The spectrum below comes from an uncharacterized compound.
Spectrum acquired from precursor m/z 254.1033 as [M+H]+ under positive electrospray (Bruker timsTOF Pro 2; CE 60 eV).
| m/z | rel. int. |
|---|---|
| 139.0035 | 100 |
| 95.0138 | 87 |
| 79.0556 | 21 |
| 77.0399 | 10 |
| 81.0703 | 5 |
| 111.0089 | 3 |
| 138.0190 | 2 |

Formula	C12H15NO5
Smiles	O=C(O)c1ccc(C(=O)NCCC2CCCO2)o1
